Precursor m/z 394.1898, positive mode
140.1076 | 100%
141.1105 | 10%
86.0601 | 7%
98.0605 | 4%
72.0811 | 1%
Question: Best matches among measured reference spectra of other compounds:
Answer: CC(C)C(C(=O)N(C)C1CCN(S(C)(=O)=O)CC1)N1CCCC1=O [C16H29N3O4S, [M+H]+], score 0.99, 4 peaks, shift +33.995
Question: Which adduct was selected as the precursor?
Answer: [M+H]+
Question: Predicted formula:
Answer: C20H28ClN3O3
Question: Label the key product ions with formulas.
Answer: 140.1076 C8H14NO+, 98.0605 C5H8NO+, 86.0601 C4H8NO+
Question: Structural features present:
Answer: amide, lactam, benzene ring, aryl chloride
Question: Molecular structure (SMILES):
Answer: CCN(CC)C(=O)c1ccc(NC(=O)C(C(C)C)N2CCCC2=O)cc1Cl
Question: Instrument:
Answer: Bruker timsTOF Pro 2
Question: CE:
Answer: 40 eV
Question: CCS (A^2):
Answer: 198.8
